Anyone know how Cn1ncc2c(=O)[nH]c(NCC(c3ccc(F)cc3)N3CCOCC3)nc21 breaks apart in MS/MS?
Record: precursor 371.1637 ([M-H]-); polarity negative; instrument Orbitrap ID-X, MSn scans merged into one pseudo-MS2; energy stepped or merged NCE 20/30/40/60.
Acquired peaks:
41.0144 28
41.9984 5
79.0301 2
106.0286 10
121.0520 5
149.0344 3
164.0576 100
371.1636 9
